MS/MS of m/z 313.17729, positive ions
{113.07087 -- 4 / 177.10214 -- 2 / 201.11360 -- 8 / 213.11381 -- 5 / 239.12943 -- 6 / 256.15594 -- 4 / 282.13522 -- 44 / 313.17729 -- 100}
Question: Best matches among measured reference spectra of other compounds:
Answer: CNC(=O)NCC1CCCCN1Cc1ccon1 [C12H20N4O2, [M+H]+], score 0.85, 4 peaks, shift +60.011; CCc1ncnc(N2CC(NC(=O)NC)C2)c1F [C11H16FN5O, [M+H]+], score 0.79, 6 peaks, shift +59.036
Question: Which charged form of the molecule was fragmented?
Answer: [M+H]+
Question: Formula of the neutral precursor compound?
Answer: C16H20N6O
Question: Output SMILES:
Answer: CNC(=O)NC1CN(c2nc(-c3ccncc3)nc(C)c2C)C1
Question: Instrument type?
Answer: Orbitrap ID-X
Question: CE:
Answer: NCE 20
